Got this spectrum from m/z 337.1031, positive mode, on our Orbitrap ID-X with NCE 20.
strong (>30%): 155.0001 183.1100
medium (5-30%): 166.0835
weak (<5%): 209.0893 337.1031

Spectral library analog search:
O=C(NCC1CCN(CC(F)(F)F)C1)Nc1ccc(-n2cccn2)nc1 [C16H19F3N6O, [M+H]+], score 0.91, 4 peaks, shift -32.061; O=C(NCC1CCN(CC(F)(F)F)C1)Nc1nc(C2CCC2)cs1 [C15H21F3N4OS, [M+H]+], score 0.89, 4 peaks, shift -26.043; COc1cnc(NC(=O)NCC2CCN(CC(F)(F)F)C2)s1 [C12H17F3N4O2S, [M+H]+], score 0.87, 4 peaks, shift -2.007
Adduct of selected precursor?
[M+H]+
Neutral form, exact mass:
336.0965
Candidate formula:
C13H16ClF3N4O
Translate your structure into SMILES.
O=C(NCC1CCN(CC(F)(F)F)C1)Nc1cncc(Cl)c1
